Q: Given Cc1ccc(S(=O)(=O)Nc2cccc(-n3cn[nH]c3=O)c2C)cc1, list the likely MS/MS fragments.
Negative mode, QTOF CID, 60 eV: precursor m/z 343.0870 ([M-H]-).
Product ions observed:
质荷比 & 相对强度 \\
63.961 & 23 \\
91.055 & 100 \\
107.050 & 61 \\
118.049 & 3 \\
131.062 & 3 \\
144.055 & 9 \\
145.064 & 42 \\
146.072 & 32 \\
155.017 & 94 \\
155.024 & 16 \\
159.057 & 8 \\
173.057 & 4 \\
207.091 & 9 \\
CCS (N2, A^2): 181.9
